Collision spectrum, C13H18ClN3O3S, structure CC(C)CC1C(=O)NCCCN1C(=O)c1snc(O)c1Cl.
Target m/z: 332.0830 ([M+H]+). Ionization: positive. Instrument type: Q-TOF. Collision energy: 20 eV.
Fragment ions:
304.0886 100
218.9997 90 (C7H8ClN2O2S+)
141.0540 5
174.9748 5 (C5H4ClN2OS+)
332.0872 4 (C13H19ClN3O3S+)
161.9433 3 (C4HClNO2S+)
190.9689 3 (C5H4ClN2O2S+)
98.0973 2 (C6H12N+)
CCS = 172.8
